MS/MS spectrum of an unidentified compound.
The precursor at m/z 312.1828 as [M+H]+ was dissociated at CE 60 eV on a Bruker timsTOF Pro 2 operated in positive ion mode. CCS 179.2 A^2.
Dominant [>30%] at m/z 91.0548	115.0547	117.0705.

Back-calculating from [M+H]+, 312.1828 - 1.0073 yields a neutral mass of 311.1755 Da.
Mass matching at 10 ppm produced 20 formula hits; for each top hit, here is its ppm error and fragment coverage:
C14H22FN5O2 -0.7 ppm, 100%
C15H26N3O2P -2.4 ppm, 100%
C17H21N5O +2.9 ppm, 100%
C17H29NS2 +4.4 ppm, 52%
C14H25N5OS -7.9 ppm, 100%
Coverage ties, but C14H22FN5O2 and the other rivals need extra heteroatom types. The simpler C17H21N5O is right (+2.9 ppm; RDBE 10).
Key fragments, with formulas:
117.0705 C9H9+, loss of C8H13N5O
115.0547 C9H7+, loss of C8H15N5O
91.0548 C7H7+, loss of C10H15N5O; benzyl/tropylium
Substructure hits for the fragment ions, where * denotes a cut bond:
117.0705 *CC=Cc1ccccc1
115.0547 *CC=Cc1ccccc1
What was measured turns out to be C1CCN(CC=Cc2ccccc2)CC1n1cnc(C(N)=O)n1, i.e. C17H21N5O.
